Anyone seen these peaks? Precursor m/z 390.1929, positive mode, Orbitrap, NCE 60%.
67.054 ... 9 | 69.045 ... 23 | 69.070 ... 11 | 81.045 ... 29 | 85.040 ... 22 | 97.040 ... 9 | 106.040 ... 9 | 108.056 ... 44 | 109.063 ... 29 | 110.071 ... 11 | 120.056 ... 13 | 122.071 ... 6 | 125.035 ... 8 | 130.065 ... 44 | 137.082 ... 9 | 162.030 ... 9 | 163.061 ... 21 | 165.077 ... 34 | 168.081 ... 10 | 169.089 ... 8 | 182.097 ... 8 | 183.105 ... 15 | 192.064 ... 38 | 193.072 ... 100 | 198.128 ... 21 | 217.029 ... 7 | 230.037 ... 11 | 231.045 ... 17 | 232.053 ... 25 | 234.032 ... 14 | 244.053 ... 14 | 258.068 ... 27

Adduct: [M+H]+
Neutral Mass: 389.1852
Candidate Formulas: C22H23N5O2 (+1.2 ppm), C11H26ClF2N9O2 (-2.5 ppm), C16H25F2N5O4 (-4.7 ppm); 39 CHNOPSFCl formulas within 5 ppm
Formula: C22H23N5O2
